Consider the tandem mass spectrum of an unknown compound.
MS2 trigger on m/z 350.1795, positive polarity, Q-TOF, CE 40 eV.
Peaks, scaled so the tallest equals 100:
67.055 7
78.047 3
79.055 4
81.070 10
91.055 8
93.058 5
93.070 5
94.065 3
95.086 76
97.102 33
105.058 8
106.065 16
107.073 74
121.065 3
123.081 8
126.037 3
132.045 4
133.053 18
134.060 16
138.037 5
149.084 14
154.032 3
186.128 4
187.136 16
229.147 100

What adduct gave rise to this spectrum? [M+H]+. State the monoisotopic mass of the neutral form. 349.1712. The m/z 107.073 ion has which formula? C7H9N+. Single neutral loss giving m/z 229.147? C4H9O2S. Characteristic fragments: 91.055 = benzyl/tropylium. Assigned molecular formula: C19H27NO3S. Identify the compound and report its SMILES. CC(C)(C)S(=O)(=O)Cc1cccc(NC(=O)CC2=CCCCC2)c1.
